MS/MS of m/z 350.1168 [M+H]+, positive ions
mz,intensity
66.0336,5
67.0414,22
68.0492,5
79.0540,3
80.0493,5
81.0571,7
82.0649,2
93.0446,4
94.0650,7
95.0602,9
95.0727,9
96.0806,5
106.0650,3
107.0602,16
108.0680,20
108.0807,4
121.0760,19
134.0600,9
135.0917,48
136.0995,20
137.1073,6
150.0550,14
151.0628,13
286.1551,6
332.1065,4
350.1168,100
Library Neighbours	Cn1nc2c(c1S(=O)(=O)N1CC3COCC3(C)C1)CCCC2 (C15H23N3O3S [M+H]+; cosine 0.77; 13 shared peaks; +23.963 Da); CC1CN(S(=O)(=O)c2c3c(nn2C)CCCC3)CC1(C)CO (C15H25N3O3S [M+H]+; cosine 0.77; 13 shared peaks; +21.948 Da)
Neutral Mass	349.1096
Formula	C16H19N3O4S
Smiles	CN(c1ccc(C(=O)O)cc1)S(=O)(=O)c1c2c(nn1C)CCCC2
Instrument	Orbitrap ID-X
Collision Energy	merged NCE 15/20/60
